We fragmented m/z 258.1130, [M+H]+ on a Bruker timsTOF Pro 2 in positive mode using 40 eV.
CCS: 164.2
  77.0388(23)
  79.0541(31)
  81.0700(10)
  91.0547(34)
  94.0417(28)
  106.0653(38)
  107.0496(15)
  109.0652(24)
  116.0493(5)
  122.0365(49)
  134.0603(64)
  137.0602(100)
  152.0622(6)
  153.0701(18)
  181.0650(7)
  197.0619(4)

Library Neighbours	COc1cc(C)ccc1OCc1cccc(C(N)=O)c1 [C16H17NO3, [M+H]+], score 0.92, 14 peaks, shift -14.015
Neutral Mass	257.1052
Candidate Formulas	C15H15NO3 (+2.1 ppm), C12H16FNO4 (-2.4 ppm), C6H20N5O2PS (-7.0 ppm), C8H12FN7O2 (+8.1 ppm); 19 CHNOPSFCl formulas within 10 ppm
Formula	C15H15NO3
Fragments	137.0602 C8H9O2+, 134.0603 C8H8NO+, 122.0365 C7H6O2+
Groups	amide, methoxy, benzene ring
Smiles	COc1ccccc1OCc1cccc(C(N)=O)c1
